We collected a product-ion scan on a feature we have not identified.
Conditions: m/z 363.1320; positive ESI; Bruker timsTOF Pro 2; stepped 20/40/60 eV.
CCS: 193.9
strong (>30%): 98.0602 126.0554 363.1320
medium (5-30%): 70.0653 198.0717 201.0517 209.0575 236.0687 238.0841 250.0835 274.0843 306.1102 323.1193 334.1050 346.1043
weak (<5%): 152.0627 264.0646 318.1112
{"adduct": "[M+H]+", "formula": "C19H17F3N2O2", "name": "6-oxo-N-[2-(trifluoromethyl)-[1,1'-biphenyl]-4-yl]piperidine-3-carboxamide", "smiles": "O=C1CCC(C(=O)Nc2ccc(-c3ccccc3)c(C(F)(F)F)c2)CN1"}
